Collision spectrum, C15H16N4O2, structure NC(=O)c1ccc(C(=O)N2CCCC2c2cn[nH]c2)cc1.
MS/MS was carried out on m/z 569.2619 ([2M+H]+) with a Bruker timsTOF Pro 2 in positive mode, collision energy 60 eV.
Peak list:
Intense, over 30%: [148.0399]
Moderate, 5 to 30%: [121.0774 268.1090]
Faint, up to 5%: [103.0186 120.0449 217.0985]
